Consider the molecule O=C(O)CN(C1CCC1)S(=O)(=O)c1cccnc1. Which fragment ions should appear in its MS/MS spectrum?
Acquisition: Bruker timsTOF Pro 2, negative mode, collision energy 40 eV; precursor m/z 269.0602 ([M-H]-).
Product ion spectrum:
strong (>30%): 78.0341 141.9964
medium (5-30%): 183.0235
weak (<5%): 63.9616 92.0506
CCS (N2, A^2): 167.6
